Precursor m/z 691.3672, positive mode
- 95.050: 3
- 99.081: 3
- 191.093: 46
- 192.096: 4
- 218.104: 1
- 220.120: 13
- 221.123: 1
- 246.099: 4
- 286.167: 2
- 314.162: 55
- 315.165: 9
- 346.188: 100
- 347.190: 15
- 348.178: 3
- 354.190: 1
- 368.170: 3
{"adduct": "[2M+H]+", "neutral_mass": "345.1801", "formula": "C17H23N5O3", "fragments": "346.188 C17H24N5O3+, 314.162 C16H20N5O2+, 246.099 C11H12N5O2+, 220.120 C10H14N5O+, 191.093 C9H11N4O+", "smiles": "COC1(C(=O)N2CC(C)(c3nnc(-c4cn(C)cn4)o3)C2)CCCC1", "instrument": "Bruker timsTOF Pro 2", "collision_energy": "stepped 20/40/60 eV", "ccs": "257.2"}
